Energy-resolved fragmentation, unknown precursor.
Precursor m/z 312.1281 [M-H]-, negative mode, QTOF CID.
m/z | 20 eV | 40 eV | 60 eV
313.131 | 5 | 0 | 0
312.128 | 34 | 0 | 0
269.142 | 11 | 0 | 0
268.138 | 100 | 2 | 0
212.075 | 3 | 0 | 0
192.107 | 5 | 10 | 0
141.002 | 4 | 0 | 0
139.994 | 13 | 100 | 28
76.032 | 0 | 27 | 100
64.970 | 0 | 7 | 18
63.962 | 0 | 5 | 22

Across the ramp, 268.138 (C14H22NO2S-) is the base peak at the low end and 76.032 (C6H4-) at the high end.
{"fragments": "268.138 C14H22NO2S-, 139.994 C6H4O2S-, 76.032 C6H4-, 64.970 HO2S-, 63.962 O2S-", "formula": "C15H23NO4S", "smiles": "CC(C)CN(CC(C)C)S(=O)(=O)c1ccc(C(=O)O)cc1"}
